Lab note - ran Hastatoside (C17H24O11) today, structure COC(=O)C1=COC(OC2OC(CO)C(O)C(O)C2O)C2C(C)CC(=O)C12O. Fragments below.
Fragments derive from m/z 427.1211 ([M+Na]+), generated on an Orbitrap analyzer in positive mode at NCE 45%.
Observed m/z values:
163.0002/87 (C6H4NaO4+)
163.0363/88 (C7H8NaO3+)
185.0418/53 (C6H10NaO5+)
215.0316/331 (C10H8NaO4+)
247.0576/785 (C11H12NaO5+)
265.0681/1000 (C11H14NaO6+)
427.1230/49 (C17H24NaO11+)
